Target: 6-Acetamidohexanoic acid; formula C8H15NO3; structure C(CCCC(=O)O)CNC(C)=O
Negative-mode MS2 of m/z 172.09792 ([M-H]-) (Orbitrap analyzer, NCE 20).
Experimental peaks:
major [over 30%]: 128.10761 130.08681 172.09741 | moderate [5 to 30%]: 58.02929 82.06567 | minor [up to 5%]: 41.99807 59.01328 154.08684
